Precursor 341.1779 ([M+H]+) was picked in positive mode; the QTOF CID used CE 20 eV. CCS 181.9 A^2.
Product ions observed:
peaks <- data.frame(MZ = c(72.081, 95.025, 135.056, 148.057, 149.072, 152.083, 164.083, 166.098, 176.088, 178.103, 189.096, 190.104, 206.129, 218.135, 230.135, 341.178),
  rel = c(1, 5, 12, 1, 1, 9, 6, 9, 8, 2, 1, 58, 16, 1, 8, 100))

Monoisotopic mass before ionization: 340.1699. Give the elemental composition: C19H21FN4O. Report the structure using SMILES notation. CC(C)(CNC(=O)c1ccnn1C1CC1)c1c[nH]c2cc(F)ccc12. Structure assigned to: 1-cyclopropyl-N-[2-(6-fluoro-1H-indol-3-yl)-2-methylpropyl]-1H-pyrazole-5-carboxamide.
